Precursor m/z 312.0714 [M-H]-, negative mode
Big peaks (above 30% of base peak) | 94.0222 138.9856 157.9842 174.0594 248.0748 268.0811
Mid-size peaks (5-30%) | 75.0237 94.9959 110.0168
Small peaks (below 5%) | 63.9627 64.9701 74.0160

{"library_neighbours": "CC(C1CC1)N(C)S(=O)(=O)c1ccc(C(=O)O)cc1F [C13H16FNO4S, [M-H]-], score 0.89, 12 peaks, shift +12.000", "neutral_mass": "313.0784", "candidate_formulas": "C14H16FNO4S (+0.9 ppm), C9H17ClFN5O2S (+3.6 ppm), C10H15F3N3O3P (-5.2 ppm), C11H20FNO4S2 (-9.9 ppm); 51 CHNOPSFCl formulas within 10 ppm", "formula": "C14H16FNO4S", "fragments": "268.0811 C13H15FNO2S-; 248.0748 C13H14NO2S-; 174.0594 C7H12NO2S-; 157.9842 C6H3FO2S-; 94.0222 C6H3F-", "smiles": "c1(F)cc(C(=O)O)ccc1S(=O)(=O)N1CC2CCCC2C1", "instrument": "Bruker timsTOF Pro 2", "collision_energy": "40 eV", "ccs": "174.2"}
